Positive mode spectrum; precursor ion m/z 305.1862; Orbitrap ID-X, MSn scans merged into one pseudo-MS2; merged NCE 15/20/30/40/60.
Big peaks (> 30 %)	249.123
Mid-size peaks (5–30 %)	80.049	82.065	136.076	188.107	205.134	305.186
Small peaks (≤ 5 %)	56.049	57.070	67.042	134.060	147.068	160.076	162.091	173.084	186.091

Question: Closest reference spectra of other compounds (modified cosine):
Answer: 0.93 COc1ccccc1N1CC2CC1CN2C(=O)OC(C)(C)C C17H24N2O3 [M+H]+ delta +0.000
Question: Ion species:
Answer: [M+H]+
Question: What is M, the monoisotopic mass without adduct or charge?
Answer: 304.1787
Question: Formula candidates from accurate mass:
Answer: C17H24N2O3 (+0.8 ppm), C15H26F2N2S (+1.5 ppm), C15H29O4P (-4.7 ppm); 7 CHNOPSFCl formulas within 5 ppm
Question: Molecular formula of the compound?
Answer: C17H24N2O3
Question: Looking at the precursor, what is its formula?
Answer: C17H25N2O3+
Question: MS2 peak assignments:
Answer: 249.123 C13H17N2O3+, 188.107 C12H14NO+, 82.065 C5H8N+
Question: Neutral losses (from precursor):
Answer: C4H8 (butene) to 249.123
Question: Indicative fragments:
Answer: 57.070 = butyl cation
Question: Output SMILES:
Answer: COc1cccc(N2CC3CC2CN3C(=O)OC(C)(C)C)c1
